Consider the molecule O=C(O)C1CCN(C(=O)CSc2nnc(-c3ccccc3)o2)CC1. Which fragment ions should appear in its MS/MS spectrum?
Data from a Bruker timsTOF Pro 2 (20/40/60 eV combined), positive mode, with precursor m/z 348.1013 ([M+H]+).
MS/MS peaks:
<pre>
77.0387 0.34 C6H5+
82.0651 0.46 C5H8N+
84.0808 0.18 C5H10N+
103.0542 0.22
105.0337 0.65 C7H5O+
112.0763 0.20 C6H10NO+
128.0710 0.27 C6H10NO2+
130.0866 0.36 C6H12NO2+
145.0400 0.19 C8H5N2O+
147.0560 0.16 C8H7N2O+
159.0559 1.00
174.0590 0.18 C7H12NO2S+
202.0537 0.29 C8H12NO3S+
219.0231 0.75 C10H7N2O2S+
348.1020 0.65 C16H18N3O4S+
</pre>
